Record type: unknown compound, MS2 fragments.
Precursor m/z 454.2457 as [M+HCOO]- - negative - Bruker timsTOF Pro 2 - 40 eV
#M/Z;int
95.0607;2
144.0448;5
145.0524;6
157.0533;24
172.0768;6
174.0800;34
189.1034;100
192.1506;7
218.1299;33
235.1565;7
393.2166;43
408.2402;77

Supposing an [M+HCOO]- ion, M works out to 454.2457 - 44.9982 = 409.2475 Da.
Of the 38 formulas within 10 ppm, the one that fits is C23H31N5O2 (-0.7 ppm, RDBE 11).
Explaining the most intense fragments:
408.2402 C23H30N5O2-, loss of formic acid from the adduct (CH2O2)
235.1565 C12H19N4O-, loss of C12H13NO3
218.1299 C12H16N3O-, loss of C12H16N2O3
192.1506 C11H18N3-, loss of C13H14N2O4
189.1034 C11H13N2O-, loss of C13H19N3O3
172.0768 C11H10NO-, loss of C13H22N4O3
145.0524 C7H5N4-, loss of C17H27NO4
144.0448 C9H6NO-, loss of C15H26N4O3
Final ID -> COc1ccc2[nH]cc(CCNC(=O)N3CCCCCC3c3c(C)n[nH]c3C)c2c1 | C23H31N5O2
